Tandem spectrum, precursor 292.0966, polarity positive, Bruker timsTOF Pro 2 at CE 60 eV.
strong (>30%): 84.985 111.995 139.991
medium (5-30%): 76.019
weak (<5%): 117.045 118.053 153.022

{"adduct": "[M+H]+", "neutral_mass": "291.0887", "formula": "C13H14ClN5O", "rdbe": "9", "smiles": "O=C(c1ccncc1Cl)N1CCCC1Cn1ccnn1"}
